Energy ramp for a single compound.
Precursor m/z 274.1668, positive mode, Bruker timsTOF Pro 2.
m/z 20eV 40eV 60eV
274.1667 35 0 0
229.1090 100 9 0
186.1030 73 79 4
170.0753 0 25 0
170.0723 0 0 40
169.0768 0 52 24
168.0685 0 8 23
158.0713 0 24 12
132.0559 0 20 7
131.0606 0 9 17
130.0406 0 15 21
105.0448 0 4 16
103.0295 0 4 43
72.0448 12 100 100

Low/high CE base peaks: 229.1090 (C12H13N4O+) / 72.0448 (C3H6NO+).
Which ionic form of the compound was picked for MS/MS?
[M+H]+
Top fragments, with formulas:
229.1090 C12H13N4O+, 186.1030 C11H12N3+, 170.0723 C10H8N3+, 169.0768 C11H9N2+, 168.0685 C11H8N2+, 158.0713 C9H8N3+, 132.0559 C7H6N3+, 131.0606 C8H7N2+
Neutral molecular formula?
C14H19N5O
Any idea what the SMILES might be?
CN(C)C(=O)NC1CCCN(c2cccnc2C#N)C1
